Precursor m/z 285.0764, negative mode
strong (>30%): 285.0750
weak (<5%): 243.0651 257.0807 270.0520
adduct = [M-H]-
formula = C16H14O5
precursor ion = C16H13O5-
fragments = 243.0651 C14H11O4-
rdbe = 10
class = Neoflavans
np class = Shikimates and Phenylpropanoids; Flavonoids; Neoflavonoids
groups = lactone; phenol; methoxy; benzene ring
smiles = O=C1CC(c2ccc(OC)cc2)c2c(O)cc(O)cc2O1
name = (4R)-5,7-dihydroxy-4-(4-methoxyphenyl)-3,4-dihydro-2H-1-benzopyran-2-one
instrument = Orbitrap ID-X
collision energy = NCE 20%
